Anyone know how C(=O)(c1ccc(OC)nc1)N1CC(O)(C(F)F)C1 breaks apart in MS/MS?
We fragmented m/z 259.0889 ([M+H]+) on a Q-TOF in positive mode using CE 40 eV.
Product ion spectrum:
strong (>30%): 108.045 [C6H6NO+] 109.052 [C6H7NO+] 133.040 [C7H5N2O+] 138.055 [C7H8NO2+] 150.043 [C7H6N2O2+] 165.067
medium (5-30%): 78.034 [C5H4N+] 106.029 [C6H4NO+]
CCS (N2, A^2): 155.5
